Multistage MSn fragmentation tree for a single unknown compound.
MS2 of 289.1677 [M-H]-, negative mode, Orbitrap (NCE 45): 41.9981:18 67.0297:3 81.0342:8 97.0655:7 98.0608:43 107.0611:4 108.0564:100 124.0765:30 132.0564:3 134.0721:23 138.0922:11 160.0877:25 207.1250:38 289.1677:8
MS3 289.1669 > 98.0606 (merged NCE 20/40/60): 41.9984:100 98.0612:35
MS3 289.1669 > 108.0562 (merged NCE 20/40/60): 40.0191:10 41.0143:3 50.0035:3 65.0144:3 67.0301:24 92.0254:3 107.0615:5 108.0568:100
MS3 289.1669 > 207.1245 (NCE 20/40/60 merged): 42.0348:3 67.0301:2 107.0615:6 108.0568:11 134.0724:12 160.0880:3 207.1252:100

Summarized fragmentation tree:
C15H21N4O2- -(C10H13N3O)-> C5H8NO-
C15H21N4O2- -(C10H15NO2)-> C5H6N3-
C15H21N4O2- -(C5H6O)-> C10H15N4O-
Q: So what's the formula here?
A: C15H22N4O2
Q: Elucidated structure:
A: Cc1nccc(NC2COCCC2NC(=O)C2CC2C)n1
Q: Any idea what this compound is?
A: 2-methyl-N-[(3S,4S)-3-[(2-methylpyrimidin-4-yl)amino]oxan-4-yl]cyclopropane-1-carboxamide
